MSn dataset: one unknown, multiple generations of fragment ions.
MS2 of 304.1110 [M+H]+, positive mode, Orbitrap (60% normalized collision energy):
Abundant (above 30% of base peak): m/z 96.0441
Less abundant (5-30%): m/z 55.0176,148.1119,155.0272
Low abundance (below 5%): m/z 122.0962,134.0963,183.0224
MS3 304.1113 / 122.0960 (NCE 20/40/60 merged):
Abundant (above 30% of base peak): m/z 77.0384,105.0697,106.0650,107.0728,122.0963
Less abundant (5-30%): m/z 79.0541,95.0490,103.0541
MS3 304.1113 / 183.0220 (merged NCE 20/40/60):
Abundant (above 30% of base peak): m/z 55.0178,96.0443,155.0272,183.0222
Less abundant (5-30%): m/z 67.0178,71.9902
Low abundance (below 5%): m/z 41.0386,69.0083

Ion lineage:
C15H18N3O2S+, minus C7H6N2O2S gives C8H12N+
C15H18N3O2S+, minus C8H11N gives C7H7N2O2S+
Formula	C15H17N3O2S
Smiles	Cc1ccc(C)c(NC(=O)CSc2nc(=O)cc(C)[nH]2)c1
